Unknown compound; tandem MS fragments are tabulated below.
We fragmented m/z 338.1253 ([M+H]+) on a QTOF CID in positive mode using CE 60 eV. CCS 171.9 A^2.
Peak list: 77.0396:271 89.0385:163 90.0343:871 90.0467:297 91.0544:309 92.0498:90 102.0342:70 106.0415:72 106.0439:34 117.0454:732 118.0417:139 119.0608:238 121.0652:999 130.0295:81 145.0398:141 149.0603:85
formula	C17H15N5O3
groups	ester; amide; methoxy; benzene ring
smiles	COC(=O)c1ccc(CNC(=O)c2cccc(-n3cnnn3)c2)cc1
